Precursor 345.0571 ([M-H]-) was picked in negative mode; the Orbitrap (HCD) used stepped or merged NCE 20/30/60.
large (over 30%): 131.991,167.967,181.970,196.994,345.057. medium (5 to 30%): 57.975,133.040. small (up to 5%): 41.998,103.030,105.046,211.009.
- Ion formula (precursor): C16H14ClN4OS-
- Annotate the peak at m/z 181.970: C7H3ClN2S-
- Neutral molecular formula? C16H15ClN4OS
- Translate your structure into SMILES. CN(CC(=O)NCc1ccncc1)c1nc2c(Cl)cccc2s1
